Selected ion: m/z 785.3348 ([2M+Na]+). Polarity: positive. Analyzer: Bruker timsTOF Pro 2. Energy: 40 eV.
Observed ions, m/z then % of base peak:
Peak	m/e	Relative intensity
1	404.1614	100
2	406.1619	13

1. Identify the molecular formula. C18H27N3O4S
2. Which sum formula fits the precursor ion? C36H54N6NaO8S2+
3. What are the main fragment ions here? 404.1614 C18H27N3NaO4S+
